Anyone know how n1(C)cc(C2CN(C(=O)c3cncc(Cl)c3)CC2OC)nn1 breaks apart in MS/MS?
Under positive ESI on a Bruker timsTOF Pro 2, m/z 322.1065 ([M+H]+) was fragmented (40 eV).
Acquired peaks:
s (> 30 %) at m/z 111.995,139.990.
m (5–30 %) at m/z 76.018,94.066,107.061,121.076,122.084.
w (≤ 5 %) at m/z 96.082,111.068,126.092.
